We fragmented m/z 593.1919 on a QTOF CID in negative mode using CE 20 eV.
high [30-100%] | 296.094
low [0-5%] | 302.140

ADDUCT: [2M-H]-
NEUTRAL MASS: 297.1001
FORMULA: C17H15NO4
FRAGMENTS: 296.094 C17H14NO4-
